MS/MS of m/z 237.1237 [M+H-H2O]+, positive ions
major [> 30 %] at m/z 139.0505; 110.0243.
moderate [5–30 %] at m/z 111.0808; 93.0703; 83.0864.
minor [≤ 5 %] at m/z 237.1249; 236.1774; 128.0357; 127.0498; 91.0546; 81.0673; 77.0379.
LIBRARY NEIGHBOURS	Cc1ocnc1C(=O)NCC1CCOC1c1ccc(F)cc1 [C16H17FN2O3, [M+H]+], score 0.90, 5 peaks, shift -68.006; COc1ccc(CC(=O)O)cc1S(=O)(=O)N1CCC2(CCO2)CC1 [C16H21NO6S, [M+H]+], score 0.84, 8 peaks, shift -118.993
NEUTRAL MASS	254.1267
CANDIDATE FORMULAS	C12H18N2O4 (+1.3 ppm), C10H20F2N2OS (+2.2 ppm), C13H14N6 (-4.0 ppm), C13H19FN2S (+6.7 ppm); 15 CHNOPSFCl formulas within 10 ppm
FORMULA	C12H18N2O4
FRAGMENTS	139.0505 C6H7N2O2+; 111.0808 C7H11O+; 110.0243 C5H4NO2+; 93.0703 C7H9+; 83.0864 C6H11+
SMILES	Cc1ocnc1C(=O)NCC(CC(C)C)C(=O)O
INSTRUMENT	Bruker timsTOF Pro 2
COLLISION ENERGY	20 eV
CCS	157.6
